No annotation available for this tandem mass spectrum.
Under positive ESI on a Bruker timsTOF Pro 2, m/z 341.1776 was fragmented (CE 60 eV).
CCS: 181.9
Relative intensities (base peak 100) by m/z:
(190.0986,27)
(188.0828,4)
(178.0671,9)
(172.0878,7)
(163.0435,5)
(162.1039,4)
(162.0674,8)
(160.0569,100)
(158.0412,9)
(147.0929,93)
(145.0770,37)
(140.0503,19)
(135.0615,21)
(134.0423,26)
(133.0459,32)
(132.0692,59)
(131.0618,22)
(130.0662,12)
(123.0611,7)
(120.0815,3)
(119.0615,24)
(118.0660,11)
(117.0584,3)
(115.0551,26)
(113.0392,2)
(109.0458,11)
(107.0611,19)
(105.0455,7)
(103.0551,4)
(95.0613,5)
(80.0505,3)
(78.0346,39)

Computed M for [M+H]+: 341.1776 - 1.0073 = 340.1703
43 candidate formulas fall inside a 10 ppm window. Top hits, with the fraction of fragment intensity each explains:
C19H21FN4O +1.1 ppm, 96%
C16H22F2N4O2 -2.2 ppm, 96%
C12H18F2N10 +5.7 ppm, 95%
C16H25FN4OS -8.8 ppm, 92%
On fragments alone C19H21FN4O and C16H22F2N4O2 are a draw. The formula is C19H21FN4O (+1.1 ppm, RDBE 11).
Can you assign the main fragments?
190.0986 C10H12N3O+, loss of C9H10FN
178.0671 C10H9FNO+, loss of C9H13N3
162.0674 C8H8N3O+, loss of C11H14FN
160.0569 C10H7FN+, loss of C9H15N3O
158.0412 C10H5FN+, loss of C9H17N3O
135.0615 C9H8F+, loss of C10H14N4O
134.0423 C8H5FN+, loss of C11H17N3O
133.0459 C9H6F+, loss of C10H16N4O
109.0458 C7H6F+, loss of C12H16N4O; fluorobenzyl
Matched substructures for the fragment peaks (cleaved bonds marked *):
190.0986 *C(=O)NC1CCN(c2ccccn2)C1
178.0671 *C(=O)N1CCc2ccc(F)cc2C1
135.0615 *CCc1ccc(F)cc1C*
133.0459 *CCc1ccc(F)cc1C*
Pretty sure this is O=C(NC1CCN(c2ccccn2)C1)N1CCc2ccc(F)cc2C1 - formula checks out as C19H21FN4O.
